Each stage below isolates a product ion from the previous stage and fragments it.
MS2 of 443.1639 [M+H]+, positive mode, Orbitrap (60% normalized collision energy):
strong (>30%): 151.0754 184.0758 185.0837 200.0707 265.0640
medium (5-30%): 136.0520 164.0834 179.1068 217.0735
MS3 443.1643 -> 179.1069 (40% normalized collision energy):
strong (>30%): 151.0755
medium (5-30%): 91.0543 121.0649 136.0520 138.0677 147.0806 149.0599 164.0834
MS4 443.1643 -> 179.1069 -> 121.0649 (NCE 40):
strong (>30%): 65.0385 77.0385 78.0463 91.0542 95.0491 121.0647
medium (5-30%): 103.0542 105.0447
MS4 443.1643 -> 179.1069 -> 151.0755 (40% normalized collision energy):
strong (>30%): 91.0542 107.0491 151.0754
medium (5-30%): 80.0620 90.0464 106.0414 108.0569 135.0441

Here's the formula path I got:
C23H27N2O5S+ -(C12H12N2O3S)-> C11H15O2+ -(C3H6O)-> C8H9O+
C23H27N2O5S+ -(C12H12N2O3S)-> C11H15O2+ -(C2H4)-> C9H11O2+
Which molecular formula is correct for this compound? C23H26N2O5S. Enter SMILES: COc1ccc(CC(C)NS(=O)(=O)c2cc3c4c(c2)c(C)cc(=O)n4CC3)cc1OC.
